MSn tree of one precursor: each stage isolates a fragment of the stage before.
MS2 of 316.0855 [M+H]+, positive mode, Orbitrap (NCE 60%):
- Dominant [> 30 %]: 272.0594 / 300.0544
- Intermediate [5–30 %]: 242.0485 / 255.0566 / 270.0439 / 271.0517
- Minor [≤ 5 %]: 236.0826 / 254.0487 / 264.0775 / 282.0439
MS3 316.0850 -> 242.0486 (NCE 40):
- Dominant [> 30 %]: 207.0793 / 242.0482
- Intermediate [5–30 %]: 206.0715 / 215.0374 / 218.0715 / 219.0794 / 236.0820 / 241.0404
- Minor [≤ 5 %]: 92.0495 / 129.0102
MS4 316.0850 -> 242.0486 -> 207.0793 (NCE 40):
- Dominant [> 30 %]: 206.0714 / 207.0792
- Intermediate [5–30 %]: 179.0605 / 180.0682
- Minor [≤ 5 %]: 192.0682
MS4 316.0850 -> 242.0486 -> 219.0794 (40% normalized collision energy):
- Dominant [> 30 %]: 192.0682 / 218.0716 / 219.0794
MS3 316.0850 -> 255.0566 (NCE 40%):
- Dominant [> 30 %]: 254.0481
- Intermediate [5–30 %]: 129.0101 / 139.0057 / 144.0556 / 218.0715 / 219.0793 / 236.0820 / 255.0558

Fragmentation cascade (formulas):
C16H15ClN3O2+ -(C3H6O2)-> C13H9ClN3+ -(Cl)-> C13H9N3+
1. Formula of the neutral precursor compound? C16H14ClN3O2
2. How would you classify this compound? Organoheterocyclic compounds > Diazanaphthalenes > Benzodiazines
3. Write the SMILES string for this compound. COc1cc2ncnc(Nc3cccc(Cl)c3)c2cc1OC
4. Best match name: Tyrphostin
